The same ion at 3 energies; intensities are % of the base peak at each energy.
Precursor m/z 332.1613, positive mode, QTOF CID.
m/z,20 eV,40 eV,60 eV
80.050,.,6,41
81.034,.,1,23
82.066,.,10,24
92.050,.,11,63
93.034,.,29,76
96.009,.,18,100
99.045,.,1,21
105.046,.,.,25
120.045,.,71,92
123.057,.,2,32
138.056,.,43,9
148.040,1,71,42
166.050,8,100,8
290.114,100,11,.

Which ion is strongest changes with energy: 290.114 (C14H16N3O4+) at the low end, 96.009 (C4H2NO2+) at the high end.
Determine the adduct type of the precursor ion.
[M+H]+
Elemental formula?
C17H21N3O4
Candidate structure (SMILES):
CC(C)Oc1cc(CNC(=O)c2ncoc2C2CCCO2)ccn1
